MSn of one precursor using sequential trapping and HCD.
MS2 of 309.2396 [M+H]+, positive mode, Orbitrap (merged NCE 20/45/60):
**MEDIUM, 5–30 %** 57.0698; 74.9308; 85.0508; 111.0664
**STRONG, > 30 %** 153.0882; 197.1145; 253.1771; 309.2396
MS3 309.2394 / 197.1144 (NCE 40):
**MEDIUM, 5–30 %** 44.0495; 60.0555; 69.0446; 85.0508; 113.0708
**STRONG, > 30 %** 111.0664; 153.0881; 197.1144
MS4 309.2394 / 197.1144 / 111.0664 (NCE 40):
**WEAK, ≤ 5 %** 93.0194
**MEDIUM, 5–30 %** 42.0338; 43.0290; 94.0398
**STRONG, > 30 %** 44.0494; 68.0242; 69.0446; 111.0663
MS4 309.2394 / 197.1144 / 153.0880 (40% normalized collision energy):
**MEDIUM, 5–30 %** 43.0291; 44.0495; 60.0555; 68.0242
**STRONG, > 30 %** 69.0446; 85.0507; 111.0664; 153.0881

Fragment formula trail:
C15H29N6O+, minus C8H16 gives C7H13N6O+, minus C2H4O gives C5H9N6+
formula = C15H28N6O
smiles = CCC(C)Nc1nc(NC(C)(C)C)nc(N2CCOCC2)n1
